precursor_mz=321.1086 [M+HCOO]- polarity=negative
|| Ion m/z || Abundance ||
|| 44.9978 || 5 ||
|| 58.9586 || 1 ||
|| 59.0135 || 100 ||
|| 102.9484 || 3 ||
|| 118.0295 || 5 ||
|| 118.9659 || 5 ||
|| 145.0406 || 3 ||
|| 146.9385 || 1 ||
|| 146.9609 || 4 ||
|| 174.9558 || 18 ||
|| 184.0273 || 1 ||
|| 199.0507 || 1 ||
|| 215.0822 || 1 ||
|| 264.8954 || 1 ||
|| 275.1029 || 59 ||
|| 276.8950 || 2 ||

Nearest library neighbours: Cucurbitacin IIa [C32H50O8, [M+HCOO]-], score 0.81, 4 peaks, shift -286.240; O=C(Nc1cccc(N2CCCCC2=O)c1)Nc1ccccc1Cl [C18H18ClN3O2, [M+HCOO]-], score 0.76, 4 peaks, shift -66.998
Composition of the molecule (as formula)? C14H16N2O4
Fragmentation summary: 275.1029 C14H15N2O4-, 145.0406 C8H5N2O-, 118.0295 C7H4NO-, 59.0135 C2H3O2-, 44.9978 CHO2-
Which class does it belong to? 1-benzopyrans
Present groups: amide, alcohol, nitrile, benzene ring
Structure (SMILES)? O=C(C)N(O)C1c2cc(C#N)ccc2OC(C)(C)C1O
Instrument: Orbitrap ID-X
Collision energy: stepped or merged NCE 15/20/60
